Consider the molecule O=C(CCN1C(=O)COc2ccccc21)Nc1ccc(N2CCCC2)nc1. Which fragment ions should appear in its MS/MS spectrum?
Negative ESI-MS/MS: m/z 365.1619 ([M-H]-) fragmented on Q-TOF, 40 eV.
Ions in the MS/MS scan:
92.0509 (0.021) | 118.0299 (0.063) | 120.0461 (0.374) | 148.0406 (1.000)
Ion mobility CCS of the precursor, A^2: 196.4
